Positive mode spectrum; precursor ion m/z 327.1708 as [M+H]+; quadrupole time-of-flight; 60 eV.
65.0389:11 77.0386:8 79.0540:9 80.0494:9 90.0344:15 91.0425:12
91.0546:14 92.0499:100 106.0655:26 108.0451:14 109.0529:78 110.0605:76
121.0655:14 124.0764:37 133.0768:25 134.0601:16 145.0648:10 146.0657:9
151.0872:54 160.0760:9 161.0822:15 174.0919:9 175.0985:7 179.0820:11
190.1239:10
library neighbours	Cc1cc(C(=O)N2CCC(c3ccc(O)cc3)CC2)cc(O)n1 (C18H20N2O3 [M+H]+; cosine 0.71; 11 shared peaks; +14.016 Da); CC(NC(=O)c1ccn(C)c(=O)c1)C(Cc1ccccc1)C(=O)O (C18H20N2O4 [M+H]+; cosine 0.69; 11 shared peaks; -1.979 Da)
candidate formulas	C12H22N8OS (-0.6 ppm), C19H22N2O3 (+1.5 ppm), C15H26F3O2P (+3.9 ppm), C11H27ClN6OS (-6.2 ppm), C14H28F2N2S2 (-8.2 ppm); 39 CHNOPSFCl formulas within 10 ppm
formula	C19H22N2O3
precursor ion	C19H23N2O3+
fragments	110.0605 C6H8NO+, 109.0529 C6H7NO+, 92.0499 C6H6N+
diagnostic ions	91.0546 = benzyl/tropylium
groups	amide, methoxy, benzene ring, pyridine
smiles	COc1ccc2c(c1)CC(C)N(C(=O)c1cc(C)nc(O)c1)C2C
